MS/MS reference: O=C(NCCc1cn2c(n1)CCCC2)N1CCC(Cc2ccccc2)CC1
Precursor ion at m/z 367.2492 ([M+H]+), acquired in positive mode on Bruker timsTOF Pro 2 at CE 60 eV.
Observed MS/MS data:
91.0542:13[C7H7+] 95.0608:2[C5H7N2+] 107.0607:20[C6H7N2+] 108.0682:12[C6H8N2+] 117.0701:4[C9H9+] 121.0766:2[C7H9N2+] 136.1000:39[C8H12N2+] 149.1080:100[C9H13N2+] 192.1138:71[C10H14N3O+]
